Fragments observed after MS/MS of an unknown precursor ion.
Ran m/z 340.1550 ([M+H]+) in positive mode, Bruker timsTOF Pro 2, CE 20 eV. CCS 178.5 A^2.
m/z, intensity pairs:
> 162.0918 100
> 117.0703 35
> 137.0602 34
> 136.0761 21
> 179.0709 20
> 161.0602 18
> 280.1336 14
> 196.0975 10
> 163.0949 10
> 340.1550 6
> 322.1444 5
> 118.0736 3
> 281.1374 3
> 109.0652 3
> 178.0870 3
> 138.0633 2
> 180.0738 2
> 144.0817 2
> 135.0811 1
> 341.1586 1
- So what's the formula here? C20H21NO4
- SMILES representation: COc1cccc(C(CC(=O)O)NC(=O)C2CCc3ccccc32)c1
